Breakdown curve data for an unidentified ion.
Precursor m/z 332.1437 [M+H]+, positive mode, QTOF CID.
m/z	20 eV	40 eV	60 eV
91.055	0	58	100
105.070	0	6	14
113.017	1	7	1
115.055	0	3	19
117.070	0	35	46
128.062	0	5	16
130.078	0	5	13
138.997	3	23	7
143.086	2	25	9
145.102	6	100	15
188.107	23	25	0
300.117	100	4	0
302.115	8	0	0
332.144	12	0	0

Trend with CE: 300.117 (C16H18N3OS+) dominant early, 91.055 (C7H7+) dominant late.
formula	C17H21N3O2S
name	3-benzyl-N-[4-(methoxymethyl)-1,3-thiazol-2-yl]pyrrolidine-1-carboxamide
smiles	COCc1csc(NC(=O)N2CCC(Cc3ccccc3)C2)n1
